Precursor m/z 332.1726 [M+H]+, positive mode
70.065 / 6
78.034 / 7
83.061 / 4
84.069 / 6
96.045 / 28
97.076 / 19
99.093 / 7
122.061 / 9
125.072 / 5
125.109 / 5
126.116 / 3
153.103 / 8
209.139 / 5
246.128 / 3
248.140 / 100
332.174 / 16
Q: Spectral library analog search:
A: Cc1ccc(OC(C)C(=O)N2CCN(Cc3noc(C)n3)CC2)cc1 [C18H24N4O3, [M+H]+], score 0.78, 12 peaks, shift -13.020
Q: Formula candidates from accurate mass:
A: C13H28ClF2N3S (-2.2 ppm), C16H21N5O3 (+2.7 ppm), C16H24ClF2N3 (+8.0 ppm), C13H22F5N3O (-9.0 ppm), C10H26ClN5O5 (+9.3 ppm); 35 CHNOPSFCl formulas within 10 ppm
Q: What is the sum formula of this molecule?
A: C16H21N5O3
Q: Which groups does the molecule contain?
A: amide, tertiary amine, pyridine, piperazine
Q: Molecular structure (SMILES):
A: Cc1nc(CN2CCN(C(=O)C(C)Oc3cccnc3)CC2)no1
Q: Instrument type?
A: Bruker timsTOF Pro 2
Q: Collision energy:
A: stepped 20/40/60 eV
Q: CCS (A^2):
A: 170.6
